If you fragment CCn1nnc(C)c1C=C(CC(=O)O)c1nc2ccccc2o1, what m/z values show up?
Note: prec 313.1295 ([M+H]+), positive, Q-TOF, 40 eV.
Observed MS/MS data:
strong (>30%): 94.066 120.045 158.061 159.068 167.074 168.081 170.066 171.068 172.077 186.092 195.093 196.077 197.073 198.082 211.087 213.103
medium (5-30%): 132.045 133.053 157.054 184.075
Collision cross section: 176.2
